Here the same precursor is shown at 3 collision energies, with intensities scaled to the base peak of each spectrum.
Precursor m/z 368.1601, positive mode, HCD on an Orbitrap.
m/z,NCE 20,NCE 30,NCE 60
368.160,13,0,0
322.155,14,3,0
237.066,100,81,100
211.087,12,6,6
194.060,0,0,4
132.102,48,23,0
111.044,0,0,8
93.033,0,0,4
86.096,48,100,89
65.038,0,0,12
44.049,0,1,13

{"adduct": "[M+H]+", "fragments": "322.155 C19H20N3O2+, 237.066 C14H9N2O2+, 211.087 C13H11N2O+, 132.102 C6H14NO2+, 86.096 C5H12N+, 65.038 C5H5+, 44.049 C2H6N+", "formula": "C20H21N3O4", "smiles": "CC(C)CC(NC(=O)Nc1cccc(-c2nc3ccccc3o2)c1)C(=O)O"}
